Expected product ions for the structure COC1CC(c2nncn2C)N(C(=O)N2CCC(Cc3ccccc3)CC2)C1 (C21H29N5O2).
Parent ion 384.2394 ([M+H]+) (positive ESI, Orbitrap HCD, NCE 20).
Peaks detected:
209.1035 100 C9H13N4O2+
202.1227 63 C13H16NO+
384.2392 31 C21H30N5O2+
285.1715 13
301.1914 13 C18H25N2O2+
110.0713 2 C5H8N3+
84.0556 2 C3H6N3+
